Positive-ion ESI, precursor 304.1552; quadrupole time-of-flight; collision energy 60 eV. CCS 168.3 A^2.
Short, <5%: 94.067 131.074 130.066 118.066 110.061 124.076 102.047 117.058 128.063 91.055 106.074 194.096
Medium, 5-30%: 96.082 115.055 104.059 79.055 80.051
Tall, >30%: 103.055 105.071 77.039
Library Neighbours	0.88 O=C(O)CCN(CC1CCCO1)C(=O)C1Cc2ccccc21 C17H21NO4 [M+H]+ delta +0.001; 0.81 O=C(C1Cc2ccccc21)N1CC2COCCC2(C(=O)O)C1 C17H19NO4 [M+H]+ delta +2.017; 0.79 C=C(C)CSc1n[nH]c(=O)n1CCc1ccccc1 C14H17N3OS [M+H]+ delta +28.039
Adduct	[M+H]+
Neutral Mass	303.1471
Candidate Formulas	C10H21N7O2S (+0.6 ppm), C8H23FN5O4P (+2.5 ppm), C17H21NO4 (+2.9 ppm), C11H23F2NO6 (-4.7 ppm), C14H25NO4S (-8.3 ppm); 23 CHNOPSFCl formulas within 10 ppm
Formula	C17H21NO4
Smiles	c1ccc2c(c1)C(C(=O)N1CCCC(COC)(C(=O)O)C1)C2
